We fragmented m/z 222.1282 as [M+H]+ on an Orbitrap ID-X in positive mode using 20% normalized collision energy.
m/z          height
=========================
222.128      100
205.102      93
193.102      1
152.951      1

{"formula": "C16H15N", "fragments": "205.102 C16H13+", "class": "Benzenoids > Dibenzocycloheptenes", "smiles": "CC12NC(Cc3ccccc31)c1ccccc12"}
